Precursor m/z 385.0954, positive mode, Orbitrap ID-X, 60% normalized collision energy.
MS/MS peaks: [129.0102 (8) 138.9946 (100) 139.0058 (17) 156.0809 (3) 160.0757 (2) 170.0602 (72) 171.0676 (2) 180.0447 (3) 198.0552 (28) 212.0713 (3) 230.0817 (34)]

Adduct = [M+H]+
Neutral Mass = 384.0877
Precursor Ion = C20H18ClN2O4+
Fragments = 230.0817 C13H12NO3+; 198.0552 C12H8NO2+; 180.0447 C12H6NO+; 170.0602 C11H8NO+; 156.0809 C11H10N+; 138.9946 C7H4ClO+
Formula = C20H17ClN2O4
Rdbe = 13
Groups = ester; amide; methoxy; benzene ring; pyridine; aryl chloride
Name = Rebamipide methyl ester
Smiles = COC(=O)C(Cc1cc(=O)[nH]c2ccccc12)NC(=O)c1ccc(Cl)cc1
